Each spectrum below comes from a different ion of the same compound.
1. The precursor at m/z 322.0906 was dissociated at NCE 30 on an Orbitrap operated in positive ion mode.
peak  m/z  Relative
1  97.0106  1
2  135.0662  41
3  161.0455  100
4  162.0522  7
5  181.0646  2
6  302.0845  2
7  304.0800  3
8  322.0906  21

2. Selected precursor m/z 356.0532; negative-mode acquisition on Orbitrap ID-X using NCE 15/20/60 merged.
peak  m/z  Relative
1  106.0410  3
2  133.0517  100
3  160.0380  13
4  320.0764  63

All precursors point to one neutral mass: 321.0833 from 322.0906 as [M+H]+, 321.0838 from 356.0532 as [M+Cl]-.
Determine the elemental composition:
C14H10F3N5O
MS2 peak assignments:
from the [M+Cl]- precursor, 320.0764 C14H9F3N5O-; 160.0380 C7H5F3N-; 133.0517 C6H5N4-
Putative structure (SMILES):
n1cnn2cccc(NC(=O)Nc3cccc(C(F)(F)F)c3)c12
Proper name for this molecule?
3-{[1,2,4]TRIAZOLO[1,5-A]PYRIDIN-8-YL}-1-[3-(TRIFLUOROMETHYL)PHENYL]UREA
